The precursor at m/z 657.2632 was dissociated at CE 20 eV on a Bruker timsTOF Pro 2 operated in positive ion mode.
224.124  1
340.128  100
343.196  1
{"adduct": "[2M+Na]+", "formula": "C16H19N3O4", "rdbe": "9"}
